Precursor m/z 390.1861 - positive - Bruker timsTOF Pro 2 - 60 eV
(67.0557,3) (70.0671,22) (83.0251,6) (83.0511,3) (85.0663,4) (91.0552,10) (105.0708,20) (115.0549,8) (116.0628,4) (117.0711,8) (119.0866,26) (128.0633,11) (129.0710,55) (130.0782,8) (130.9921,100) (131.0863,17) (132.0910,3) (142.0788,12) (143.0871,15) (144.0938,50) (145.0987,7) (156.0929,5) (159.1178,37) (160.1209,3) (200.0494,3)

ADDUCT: [M+H]+
FORMULA: C20H27N3O3S
DIAGNOSTIC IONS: 91.0552 = benzyl/tropylium; 70.0671 = pyrrolinium (proline/pyrrolidine immonium)
SMILES: Cc1cccc(C2CCCN2S(=O)(=O)c2cnn(C3CCOCC3)c2)c1C
